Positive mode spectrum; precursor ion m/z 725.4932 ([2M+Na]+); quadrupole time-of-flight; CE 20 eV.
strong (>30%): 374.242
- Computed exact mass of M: 351.2522
- Formula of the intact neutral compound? C19H33N3O3
- Formula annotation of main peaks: 374.242 C19H33N3NaO3+
